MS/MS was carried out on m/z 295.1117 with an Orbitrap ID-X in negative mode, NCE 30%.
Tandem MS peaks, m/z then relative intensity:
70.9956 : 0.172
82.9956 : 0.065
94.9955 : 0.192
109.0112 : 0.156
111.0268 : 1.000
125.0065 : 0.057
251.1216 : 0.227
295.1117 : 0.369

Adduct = [M-H]-
Formula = C14H20N2O3S
Precursor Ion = C14H19N2O3S-
Smiles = CCc1ccc(C(=O)N2CCCN(CC(=O)O)CC2)s1
